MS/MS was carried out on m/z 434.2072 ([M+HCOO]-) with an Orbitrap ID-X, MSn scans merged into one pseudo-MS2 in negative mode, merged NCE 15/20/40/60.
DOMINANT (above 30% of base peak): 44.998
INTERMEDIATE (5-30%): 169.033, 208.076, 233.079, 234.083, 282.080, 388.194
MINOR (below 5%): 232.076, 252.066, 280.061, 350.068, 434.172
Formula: C24H27N3O2
Fragments: 232.076 C16H10NO-; 208.076 C14H10NO-
Groups: amide; aniline nitrogen; benzene ring; piperazine
Smiles: c1ccccc1C(C(=O)N1CCN(C(=O)C2CC2)CC1)N1CCc2ccccc21
